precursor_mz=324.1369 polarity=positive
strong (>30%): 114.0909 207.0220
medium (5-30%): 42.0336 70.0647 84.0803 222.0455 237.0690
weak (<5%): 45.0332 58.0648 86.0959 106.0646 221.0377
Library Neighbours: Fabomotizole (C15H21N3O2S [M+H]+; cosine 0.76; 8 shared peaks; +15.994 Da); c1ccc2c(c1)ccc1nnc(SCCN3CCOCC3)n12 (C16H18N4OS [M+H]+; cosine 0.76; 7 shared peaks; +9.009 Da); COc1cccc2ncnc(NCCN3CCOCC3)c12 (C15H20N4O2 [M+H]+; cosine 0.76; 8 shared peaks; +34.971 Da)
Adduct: [M+H]+
Candidate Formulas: C15H21N3O3S (-2.3 ppm), C16H22NO4P (+3.0 ppm), C23H17NO (-4.3 ppm); 19 CHNOPSFCl formulas within 5 ppm
Formula: C15H21N3O3S
Smiles: COc1ccc(OC)c2sc(NCCN3CCOCC3)nc12
Instrument: Orbitrap ID-X
Collision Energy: NCE 60%
